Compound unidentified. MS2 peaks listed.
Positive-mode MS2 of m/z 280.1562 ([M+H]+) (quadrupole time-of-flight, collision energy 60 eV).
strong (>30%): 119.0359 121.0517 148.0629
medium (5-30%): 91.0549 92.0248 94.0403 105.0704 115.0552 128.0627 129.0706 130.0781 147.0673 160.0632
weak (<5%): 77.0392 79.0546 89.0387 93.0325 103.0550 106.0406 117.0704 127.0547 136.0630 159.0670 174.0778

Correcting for [M+H]+, the parent compound comes out at 280.1562 - 1.0073 = 279.1489 Da.
Even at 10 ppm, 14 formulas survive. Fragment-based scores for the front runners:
C16H17N5 +1.9 ppm, 100%
C13H18FN5O -2.2 ppm, 100%
C15H22ClN3 -4.7 ppm, 36%
Equal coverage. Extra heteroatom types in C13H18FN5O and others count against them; C16H17N5 stands (+1.9 ppm, RDBE 11).
What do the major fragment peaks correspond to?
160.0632 C7H6N5+, loss of C9H12
148.0629 C6H6N5+, loss of C10H12
129.0706 C10H9+, loss of C6H9N5
128.0627 C10H8+, loss of C6H10N5
121.0517 C5H5N4+, loss of C11H13N
119.0359 C5H3N4+, loss of C11H15N
115.0552 C9H7+, loss of C7H11N5
105.0704 C8H9+, loss of C8H9N5
91.0549 C7H7+, loss of C9H11N5; benzyl/tropylium
Fragmentation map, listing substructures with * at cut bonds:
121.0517 *c1ncnc2nc[nH]c12
119.0359 *c1ncnc2nc[nH]c12
105.0704 *C(*)c1ccccc1C
91.0549 *c1ccccc1C
Here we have 6-[3-(2-methylphenyl)pyrrolidin-1-yl]-7H-purine, C16H17N5, whose SMILES is Cc1ccccc1C1CCN(c2ncnc3nc[nH]c23)C1.
